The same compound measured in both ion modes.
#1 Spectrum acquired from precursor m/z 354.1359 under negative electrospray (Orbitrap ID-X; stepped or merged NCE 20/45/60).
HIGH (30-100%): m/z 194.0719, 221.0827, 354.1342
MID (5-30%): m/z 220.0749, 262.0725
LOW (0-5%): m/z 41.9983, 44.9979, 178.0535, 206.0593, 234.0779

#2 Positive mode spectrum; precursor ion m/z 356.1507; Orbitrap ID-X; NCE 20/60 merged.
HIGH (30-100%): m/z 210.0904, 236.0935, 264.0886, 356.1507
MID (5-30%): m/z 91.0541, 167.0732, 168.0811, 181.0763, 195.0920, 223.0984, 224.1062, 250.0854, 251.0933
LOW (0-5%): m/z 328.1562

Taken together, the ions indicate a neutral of 355.1432 from 354.1359 as [M-H]-; 355.1434 from 356.1507 as [M+H]+.
1. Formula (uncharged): C21H17N5O
2. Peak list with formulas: from the [M-H]- precursor, 262.0725 C14H8N5O-; 221.0827 C13H9N4-; 220.0749 C13H8N4-; 206.0593 C12H6N4-; 194.0719 C12H8N3-
3. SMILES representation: O=C1Nc2cc3[nH]nc(-c4ccncc4)c3cc2CN1Cc1ccccc1
